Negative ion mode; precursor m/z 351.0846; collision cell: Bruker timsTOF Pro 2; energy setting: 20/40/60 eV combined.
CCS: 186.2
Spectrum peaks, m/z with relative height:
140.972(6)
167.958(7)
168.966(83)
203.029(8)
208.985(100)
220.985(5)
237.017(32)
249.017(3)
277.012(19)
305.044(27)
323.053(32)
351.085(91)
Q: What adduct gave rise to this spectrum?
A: [M-H]-
Q: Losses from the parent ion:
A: C2H4 (ethylene) to 323.053
Q: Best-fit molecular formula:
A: C16H20N2O3S2
Q: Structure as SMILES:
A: CCOC(=O)C(C)CCc1nc2sc3c(c2c(=O)[nH]1)CCCS3
Q: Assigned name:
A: ethyl 2-methyl-4-{3-oxo-8,10-dithia-4,6-diazatricyclo[7.4.0.0,2,7]trideca-1(9),2(7),5-trien-5-yl}butanoate
